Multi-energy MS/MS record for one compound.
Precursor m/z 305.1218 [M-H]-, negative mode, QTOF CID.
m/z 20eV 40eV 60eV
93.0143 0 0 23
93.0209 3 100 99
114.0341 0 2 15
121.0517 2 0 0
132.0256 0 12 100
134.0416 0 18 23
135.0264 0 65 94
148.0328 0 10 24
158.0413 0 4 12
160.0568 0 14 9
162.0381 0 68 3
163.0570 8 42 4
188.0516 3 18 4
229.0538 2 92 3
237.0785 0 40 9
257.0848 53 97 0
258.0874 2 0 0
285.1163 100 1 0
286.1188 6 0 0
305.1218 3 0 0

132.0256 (C8H3FN-) becomes the base peak at high energy, while 285.1163 (C15H14FN4O-) holds that role at low energy.
{"formula": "C15H16F2N4O", "smiles": "CCn1nncc1C(=O)NC1(c2ccc(F)cc2F)CCC1"}
